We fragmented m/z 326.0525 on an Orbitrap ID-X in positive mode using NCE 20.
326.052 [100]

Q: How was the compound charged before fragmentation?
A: [M+H]+
Q: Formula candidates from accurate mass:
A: C15H11N5S2 (-1.1 ppm), C9H16ClF3NO4P (-1.6 ppm), C9H8ClF4N7 (-4.2 ppm); 42 CHNOPSFCl formulas within 5 ppm
Q: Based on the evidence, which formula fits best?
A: C15H11N5S2
